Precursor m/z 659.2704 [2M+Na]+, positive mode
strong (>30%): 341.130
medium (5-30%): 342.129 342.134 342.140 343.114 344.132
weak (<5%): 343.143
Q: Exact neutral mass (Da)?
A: 318.1402
Q: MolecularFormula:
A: C17H22N2O2S
Q: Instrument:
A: Bruker timsTOF Pro 2
Q: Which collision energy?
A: 60 eV
Q: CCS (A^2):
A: 251.6
